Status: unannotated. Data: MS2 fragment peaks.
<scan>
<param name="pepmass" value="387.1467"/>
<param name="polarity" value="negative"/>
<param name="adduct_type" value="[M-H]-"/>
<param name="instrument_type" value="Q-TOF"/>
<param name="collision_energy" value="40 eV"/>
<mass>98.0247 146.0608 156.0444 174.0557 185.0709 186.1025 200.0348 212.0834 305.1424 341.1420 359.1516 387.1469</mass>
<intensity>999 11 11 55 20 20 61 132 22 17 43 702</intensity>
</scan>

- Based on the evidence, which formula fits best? C22H20N4O3
- Canonical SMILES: Cc1ccc(-n2nc(C)cc2NC(=O)c2cccc(N3C(=O)CCC3=O)c2)cc1
- What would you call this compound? 3-(2,5-dioxopyrrolidin-1-yl)-N-[3-methyl-1-(4-methylphenyl)-1H-pyrazol-5-yl]benzamide
